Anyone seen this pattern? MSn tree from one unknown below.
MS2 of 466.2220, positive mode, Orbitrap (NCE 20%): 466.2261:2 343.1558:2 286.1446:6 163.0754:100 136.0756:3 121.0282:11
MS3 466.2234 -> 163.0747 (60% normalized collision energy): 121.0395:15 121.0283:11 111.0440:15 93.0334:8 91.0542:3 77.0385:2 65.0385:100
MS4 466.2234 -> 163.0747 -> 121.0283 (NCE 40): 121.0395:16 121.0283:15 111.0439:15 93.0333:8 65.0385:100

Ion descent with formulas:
C27H32NO6+ -(C17H21NO4)-> C10H11O2+ -(C3H6)-> C7H5O2+
{"adduct": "[M+H]+", "formula": "C27H31NO6", "smiles": "COc1ccc(OCC(O)CN(C(=O)c2ccc(OC(C)C)cc2)c2ccc(OC)cc2)cc1"}
